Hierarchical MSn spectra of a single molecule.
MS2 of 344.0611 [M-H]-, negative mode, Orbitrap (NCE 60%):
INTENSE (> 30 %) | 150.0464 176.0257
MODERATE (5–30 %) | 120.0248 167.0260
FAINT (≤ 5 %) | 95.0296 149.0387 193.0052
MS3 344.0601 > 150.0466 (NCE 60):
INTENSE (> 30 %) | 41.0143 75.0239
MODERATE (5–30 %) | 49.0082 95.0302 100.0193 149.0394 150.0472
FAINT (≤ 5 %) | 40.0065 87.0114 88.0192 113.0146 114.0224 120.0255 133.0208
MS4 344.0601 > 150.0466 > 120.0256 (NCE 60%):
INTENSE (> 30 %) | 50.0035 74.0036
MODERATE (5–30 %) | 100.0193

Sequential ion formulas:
C17H12ClFN3O2- -(C10H7ClO2)-> C7H5FN3- -(H2N2)-> C7H3FN-
Q: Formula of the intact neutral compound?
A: C17H13ClFN3O2
Q: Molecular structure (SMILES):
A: O=C(Nc1n[nH]c2ccc(F)cc12)C1CCOc2ccc(Cl)cc21
